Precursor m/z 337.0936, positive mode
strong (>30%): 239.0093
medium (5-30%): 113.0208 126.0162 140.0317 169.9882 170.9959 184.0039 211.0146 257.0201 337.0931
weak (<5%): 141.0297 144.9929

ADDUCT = [M+H]+
FORMULA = C15H14F2N4OS
FRAGMENTS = 257.0201 C13H6FN2OS+, 239.0093 C10H5F2N2OS+, 211.0146 C9H5F2N2S+, 126.0162 C6H2F2N+, 113.0208 C6H3F2+
SMILES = N(c1cc(F)cc(F)c1)c1nc(C(=O)N(CC)CCC#N)cs1
INSTRUMENT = Bruker timsTOF Pro 2
COLLISION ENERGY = 20/40/60 eV combined
CCS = 175.2
